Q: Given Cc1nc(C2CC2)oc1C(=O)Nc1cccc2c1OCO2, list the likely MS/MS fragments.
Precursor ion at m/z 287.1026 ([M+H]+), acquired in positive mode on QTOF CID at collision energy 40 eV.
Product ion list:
| m/z | rel. int. | ion |
|---|---|---|
| 68.050 | 12 | C4H6N+ |
| 69.034 | 5 |  |
| 80.050 | 4 | C5H6N+ |
| 89.039 | 5 | C7H5+ |
| 94.066 | 22 | C6H8N+ |
| 96.045 | 6 | C5H6NO+ |
| 96.081 | 8 | C6H10N+ |
| 116.050 | 12 |  |
| 122.061 | 16 | C7H8NO+ |
| 123.068 | 4 | C7H9NO+ |
| 124.076 | 100 | C7H10NO+ |
| 144.045 | 8 |  |
| 150.055 | 7 | C8H8NO2+ |
| 161.071 | 8 |  |
| 172.041 | 7 |  |
| 287.103 | 11 | C15H15N2O4+ |
CCS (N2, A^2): 168.5
